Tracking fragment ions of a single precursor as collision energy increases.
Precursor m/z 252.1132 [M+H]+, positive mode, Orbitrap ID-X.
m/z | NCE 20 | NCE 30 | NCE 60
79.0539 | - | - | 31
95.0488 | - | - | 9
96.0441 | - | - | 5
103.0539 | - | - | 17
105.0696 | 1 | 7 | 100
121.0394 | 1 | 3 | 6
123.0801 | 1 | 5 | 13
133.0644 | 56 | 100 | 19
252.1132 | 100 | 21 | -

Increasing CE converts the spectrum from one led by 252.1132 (C15H14N3O+) to one led by 105.0696 (C8H9+).
fragments	105.0696 C8H9+; 103.0539 C8H7+
formula	C15H13N3O
smiles	Cc1ccc(C)c(-c2nc(-c3ccccn3)no2)c1
